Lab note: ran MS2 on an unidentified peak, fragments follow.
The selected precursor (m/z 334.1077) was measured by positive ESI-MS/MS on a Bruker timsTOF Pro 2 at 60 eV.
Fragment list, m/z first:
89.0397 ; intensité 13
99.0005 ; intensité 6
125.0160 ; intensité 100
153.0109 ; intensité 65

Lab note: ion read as [M+H]+, so M = 334.1077 - 1.0073 = 333.1004 Da.
73 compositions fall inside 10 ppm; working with C15H16ClN5O2 (+3.5 ppm; RDBE 10).
So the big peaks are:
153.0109 C8H6ClO+, loss of C7H11N5O
125.0160 C7H6Cl+, loss of C8H11N5O2; chlorobenzyl
89.0397 C7H5+, loss of C8H12ClN5O2
For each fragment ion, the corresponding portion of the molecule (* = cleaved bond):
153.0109 *C(=O)c1ccc(C)c(Cl)c1
125.0160 *c1ccc(C)c(Cl)c1
89.0397 *c1ccc(C)c(*)c1
Answer: 3-chloro-N,4-dimethyl-N-({8-oxo-5H,6H,7H,8H-[1,2,4]triazolo[4,3-a]pyrazin-3-yl}methyl)benzamide; C15H16ClN5O2; C1Cn2c(CN(C)C(=O)c3ccc(C)c(Cl)c3)nnc2C(=O)N1
